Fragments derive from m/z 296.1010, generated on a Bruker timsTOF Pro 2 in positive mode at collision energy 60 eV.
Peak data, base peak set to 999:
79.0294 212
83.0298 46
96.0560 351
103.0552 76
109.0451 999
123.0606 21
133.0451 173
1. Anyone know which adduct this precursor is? [M+H]+
2. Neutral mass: 295.0932
3. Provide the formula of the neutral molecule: C14H12F3N3O
4. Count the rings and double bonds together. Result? 9
5. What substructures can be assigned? amide, benzene ring, trifluoromethyl
6. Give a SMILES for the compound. O=C(CC(c1ccccc1)C(F)(F)F)Nc1cnccn1
7. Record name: 4,4,4-trifluoro-3-phenyl-N-(pyrazin-2-yl)butanamide
